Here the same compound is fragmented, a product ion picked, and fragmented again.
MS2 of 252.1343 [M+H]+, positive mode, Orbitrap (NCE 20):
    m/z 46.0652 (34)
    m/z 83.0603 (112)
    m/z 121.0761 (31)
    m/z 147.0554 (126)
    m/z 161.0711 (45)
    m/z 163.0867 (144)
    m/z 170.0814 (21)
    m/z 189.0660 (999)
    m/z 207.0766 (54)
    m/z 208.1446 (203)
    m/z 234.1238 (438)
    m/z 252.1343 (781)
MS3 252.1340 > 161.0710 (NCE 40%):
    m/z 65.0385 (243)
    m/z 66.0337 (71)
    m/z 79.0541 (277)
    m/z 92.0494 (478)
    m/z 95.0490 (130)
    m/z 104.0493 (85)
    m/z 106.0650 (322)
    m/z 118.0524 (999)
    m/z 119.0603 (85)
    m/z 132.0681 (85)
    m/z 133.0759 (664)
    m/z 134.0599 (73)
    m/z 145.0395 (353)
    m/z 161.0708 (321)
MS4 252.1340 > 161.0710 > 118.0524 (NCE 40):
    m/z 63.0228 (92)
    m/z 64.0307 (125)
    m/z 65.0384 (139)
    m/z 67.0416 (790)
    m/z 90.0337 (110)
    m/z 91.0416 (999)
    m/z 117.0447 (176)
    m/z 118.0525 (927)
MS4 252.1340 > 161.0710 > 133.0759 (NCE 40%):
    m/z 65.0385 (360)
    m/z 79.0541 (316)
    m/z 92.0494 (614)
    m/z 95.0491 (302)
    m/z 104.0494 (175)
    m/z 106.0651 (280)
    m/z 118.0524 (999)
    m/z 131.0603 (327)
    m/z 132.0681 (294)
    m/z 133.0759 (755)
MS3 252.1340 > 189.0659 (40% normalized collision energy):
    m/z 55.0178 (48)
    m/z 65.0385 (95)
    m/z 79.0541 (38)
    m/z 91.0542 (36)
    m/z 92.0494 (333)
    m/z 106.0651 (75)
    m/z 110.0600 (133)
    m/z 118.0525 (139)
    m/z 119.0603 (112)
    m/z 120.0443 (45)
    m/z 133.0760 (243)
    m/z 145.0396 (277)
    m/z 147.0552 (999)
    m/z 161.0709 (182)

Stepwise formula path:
C12H18N3O3+ -(C3H9NO2)-> C9H9N2O+ -(C2H3O)-> C7H6N2+
C12H18N3O3+ -(C3H9NO2)-> C9H9N2O+ -(CO)-> C8H9N2+
C12H18N3O3+ -(C2H9NO)-> C10H9N2O2+
formula	C12H17N3O3
smiles	O=C(O)C1CCC(=O)N(CC)C1c1ccnn1C
